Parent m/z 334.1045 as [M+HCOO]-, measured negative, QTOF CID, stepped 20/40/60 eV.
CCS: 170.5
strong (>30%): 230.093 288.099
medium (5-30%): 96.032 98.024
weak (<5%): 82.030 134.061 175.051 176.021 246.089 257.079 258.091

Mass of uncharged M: 289.1063
Which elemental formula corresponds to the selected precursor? C15H16N3O6-
Which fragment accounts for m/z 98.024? C4H4NO2-
Proposed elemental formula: C14H15N3O4
IHD? 9
SMILES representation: c1ccc(C(N)=O)cc1CNC(=O)COc1cc(C)on1
